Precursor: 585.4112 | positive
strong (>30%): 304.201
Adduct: [2M+Na]+
Formula: C15H27N3O2
Rdbe: 4
Instrument: Bruker timsTOF Pro 2
Collision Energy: stepped 20/40/60 eV
Ccs: 240.9
